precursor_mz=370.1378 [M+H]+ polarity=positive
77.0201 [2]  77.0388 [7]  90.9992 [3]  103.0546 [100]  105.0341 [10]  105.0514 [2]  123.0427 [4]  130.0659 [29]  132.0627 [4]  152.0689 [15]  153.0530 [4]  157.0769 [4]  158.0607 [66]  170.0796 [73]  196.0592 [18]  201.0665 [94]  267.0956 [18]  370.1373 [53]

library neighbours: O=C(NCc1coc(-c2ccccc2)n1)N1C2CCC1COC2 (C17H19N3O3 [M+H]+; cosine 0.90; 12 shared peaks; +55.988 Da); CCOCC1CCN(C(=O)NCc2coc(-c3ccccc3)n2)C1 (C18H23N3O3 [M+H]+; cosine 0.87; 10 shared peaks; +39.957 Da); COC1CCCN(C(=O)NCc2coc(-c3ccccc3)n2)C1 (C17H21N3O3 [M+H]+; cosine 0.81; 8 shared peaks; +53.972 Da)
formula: C17H18F3N3O3
groups: alcohol, urea, benzene ring, pyrrolidine, trifluoromethyl
smiles: O=C(NCc1coc(-c2ccccc2)n1)N1CC(CO)C(C(F)(F)F)C1
instrument: Bruker timsTOF Pro 2
collision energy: 20/40/60 eV combined
ccs: 183.8
